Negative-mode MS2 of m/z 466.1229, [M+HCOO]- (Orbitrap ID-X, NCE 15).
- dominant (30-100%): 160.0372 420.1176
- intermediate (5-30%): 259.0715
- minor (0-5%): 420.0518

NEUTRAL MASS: 421.1249
FORMULA: C20H18F3N3O4
FRAGMENTS: 420.1176 C20H17F3N3O4-; 259.0715 C13H11N2O4-
SMILES: O=C(NCC1CC(=O)N(c2ccc3c(c2)OCO3)C1)Nc1cccc(C(F)(F)F)c1
